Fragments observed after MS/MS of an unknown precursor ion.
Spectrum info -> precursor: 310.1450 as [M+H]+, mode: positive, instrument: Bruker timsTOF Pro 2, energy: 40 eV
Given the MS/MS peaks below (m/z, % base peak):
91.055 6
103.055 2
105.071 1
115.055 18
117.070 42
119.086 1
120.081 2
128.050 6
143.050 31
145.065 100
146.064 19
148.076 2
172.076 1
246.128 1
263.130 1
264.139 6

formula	C19H19NO3
smiles	CC(C(=O)O)c1cccc(NC(=O)c2cccc3c2CCC3)c1
